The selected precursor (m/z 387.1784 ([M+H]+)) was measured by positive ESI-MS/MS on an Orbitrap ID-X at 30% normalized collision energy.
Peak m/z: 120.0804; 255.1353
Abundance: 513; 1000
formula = C18H22N6O4
groups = alcohol, aniline nitrogen, benzene ring, imidazole, pyrimidine
name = APNEA
smiles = c1nc2c(NCCc3ccc(N)cc3)ncnc2n1C1OC(CO)C(O)C1O
